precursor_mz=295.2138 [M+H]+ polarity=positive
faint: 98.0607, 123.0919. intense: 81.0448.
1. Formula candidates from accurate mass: C12H27FN4O3 (-0.7 ppm), C8H26N10S (+0.9 ppm), C13H31N2O3P (-2.4 ppm), C15H26N4O2 (+3.2 ppm), C14H30O6 (+7.8 ppm); 10 CHNOPSFCl formulas within 10 ppm
2. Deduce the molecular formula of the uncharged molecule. C15H26N4O2
3. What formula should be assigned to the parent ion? C15H27N4O2+
4. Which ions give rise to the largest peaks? 81.0448 C4H5N2+
5. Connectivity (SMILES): CNC(=O)C1(COC)CCCN1Cc1ccn(C(C)C)n1
6. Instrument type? Bruker timsTOF Pro 2
7. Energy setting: 60 eV
8. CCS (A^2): 170.7
